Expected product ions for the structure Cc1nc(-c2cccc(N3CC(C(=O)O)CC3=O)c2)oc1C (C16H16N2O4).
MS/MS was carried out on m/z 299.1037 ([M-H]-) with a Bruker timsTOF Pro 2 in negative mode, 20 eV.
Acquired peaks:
99.0085  40%
187.0886  4%
255.1141  100%
269.0934  12%
299.1042  50%
Ion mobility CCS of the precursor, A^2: 184.8
